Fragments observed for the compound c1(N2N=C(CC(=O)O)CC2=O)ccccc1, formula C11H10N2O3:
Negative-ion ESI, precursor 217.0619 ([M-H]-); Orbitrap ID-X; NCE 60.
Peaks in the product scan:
dominant (30-100%)	54.0344, 92.0500
intermediate (5-30%)	52.0188, 65.9980, 80.0137
minor (0-5%)	41.0029, 41.9982, 116.0500
